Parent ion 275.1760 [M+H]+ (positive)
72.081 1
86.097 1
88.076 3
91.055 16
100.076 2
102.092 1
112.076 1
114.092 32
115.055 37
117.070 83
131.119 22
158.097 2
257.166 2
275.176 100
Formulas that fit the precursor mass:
C16H22N2O2 (+2.2 ppm), C11H23ClN6 (+5.3 ppm), C11H22F4N2O (+6.9 ppm), C9H19FN8O (+7.8 ppm); 8 CHNOPSFCl formulas within 10 ppm
Empirical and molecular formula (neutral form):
C16H22N2O2
Report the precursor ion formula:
C16H23N2O2+
Annotated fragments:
131.119 C6H15N2O+; 117.070 C9H9+; 115.055 C9H7+; 114.092 C6H12NO+; 91.055 C7H7+
Diagnostic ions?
91.055 = benzyl/tropylium
Structure, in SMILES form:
CN1CCOC(CNC(=O)C2Cc3ccccc3C2)C1
Instrument:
Bruker timsTOF Pro 2
Which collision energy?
20/40/60 eV combined
CCS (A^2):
164.3
